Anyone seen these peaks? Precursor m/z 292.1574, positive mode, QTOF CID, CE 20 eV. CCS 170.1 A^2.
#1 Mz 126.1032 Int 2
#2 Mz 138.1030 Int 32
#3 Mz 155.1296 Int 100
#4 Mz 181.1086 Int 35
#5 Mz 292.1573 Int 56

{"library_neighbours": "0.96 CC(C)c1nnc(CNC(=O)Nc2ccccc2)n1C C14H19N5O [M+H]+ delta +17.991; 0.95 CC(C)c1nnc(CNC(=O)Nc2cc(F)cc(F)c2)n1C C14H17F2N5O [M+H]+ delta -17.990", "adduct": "[M+H]+", "candidate_formulas": "C14H18FN5O (+2.0 ppm), C12H23FN3O2P (-3.7 ppm), C9H21N7O2S (+8.2 ppm); 16 CHNOPSFCl formulas within 10 ppm", "formula": "C14H18FN5O", "precursor_ion": "C14H19FN5O+", "fragments": "181.1086 C8H13N4O+; 155.1296 C7H15N4+; 138.1030 C7H12N3+", "smiles": "N(Cc1nnc(C(C)C)n1C)C(=O)Nc1ccccc1F"}
